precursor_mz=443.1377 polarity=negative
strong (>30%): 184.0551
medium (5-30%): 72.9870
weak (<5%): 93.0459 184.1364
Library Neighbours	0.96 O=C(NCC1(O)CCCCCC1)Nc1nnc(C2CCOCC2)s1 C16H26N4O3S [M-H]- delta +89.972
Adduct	[M-H]-
Formula	C19H23F3N4O3S
Fragments	184.0551 C7H10N3OS-
Smiles	O=C(NCC(CO)Cc1ccccc1C(F)(F)F)Nc1nnc(C2CCOCC2)s1
Instrument	Bruker timsTOF Pro 2
Collision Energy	40 eV
Ccs	211.0
